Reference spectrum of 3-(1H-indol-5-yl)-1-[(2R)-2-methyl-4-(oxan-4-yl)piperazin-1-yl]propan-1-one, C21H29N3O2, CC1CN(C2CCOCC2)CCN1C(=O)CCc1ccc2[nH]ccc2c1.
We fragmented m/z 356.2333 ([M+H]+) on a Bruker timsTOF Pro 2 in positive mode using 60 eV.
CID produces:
m/z;RelativeIntensity;ion
130.066;1000;C9H8N+
98.084;67;C5H10N2+
113.108;66;C6H13N2+
101.108;55;C5H13N2+
103.054;47;
144.081;40;C10H10N+
185.166;29;C10H21N2O+
84.081;26;C5H10N+
77.039;25;C6H5+
CCS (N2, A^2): 180.4
